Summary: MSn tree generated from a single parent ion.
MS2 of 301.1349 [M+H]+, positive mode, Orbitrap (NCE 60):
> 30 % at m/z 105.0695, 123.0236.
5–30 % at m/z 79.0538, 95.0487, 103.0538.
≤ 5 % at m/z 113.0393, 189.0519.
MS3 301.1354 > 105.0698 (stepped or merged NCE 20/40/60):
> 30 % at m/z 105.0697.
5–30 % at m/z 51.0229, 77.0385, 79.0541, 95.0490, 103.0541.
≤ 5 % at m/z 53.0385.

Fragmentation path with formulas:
C17H18FN2O2+ -(C9H9FN2O2)-> C8H9+
FORMULA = C17H17FN2O2
SMILES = CC(NC(=O)CNC(=O)c1cccc(F)c1)c1ccccc1
